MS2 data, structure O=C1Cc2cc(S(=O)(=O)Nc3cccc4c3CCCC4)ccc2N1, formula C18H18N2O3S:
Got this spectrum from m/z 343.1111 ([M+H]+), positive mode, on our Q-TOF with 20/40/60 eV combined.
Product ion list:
ProductMz & height & Ion \\
104.049 & 34 & C7H6N+ \\
105.058 & 12 & C7H7N+ \\
119.073 & 43 & C8H9N+ \\
130.065 & 8 & C9H8N+ \\
131.073 & 17 & C9H9N+ \\
132.045 & 21 & C8H6NO+ \\
132.080 & 8 & C9H10N+ \\
133.053 & 66 & C8H7NO+ \\
146.097 & 39 & C10H12N+ \\
147.105 & 100 & C10H13N+ \\
196.007 & 10 & C8H6NO3S+ \\
343.111 & 53 & C18H19N2O3S+ \\
CCS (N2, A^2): 188.6
